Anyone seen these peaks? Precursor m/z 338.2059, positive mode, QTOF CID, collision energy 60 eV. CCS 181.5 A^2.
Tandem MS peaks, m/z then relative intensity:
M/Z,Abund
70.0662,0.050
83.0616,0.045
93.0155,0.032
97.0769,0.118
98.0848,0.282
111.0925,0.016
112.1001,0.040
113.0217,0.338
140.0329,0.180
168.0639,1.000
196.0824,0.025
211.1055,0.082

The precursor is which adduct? [M+H]+
Chemical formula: C15H26F3N3O2
What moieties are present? amide, alcohol, tertiary amine, piperidine, piperazine, trifluoromethyl
Report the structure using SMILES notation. CC1CCCCN1C(=O)CN1CCN(CC(O)C(F)(F)F)CC1
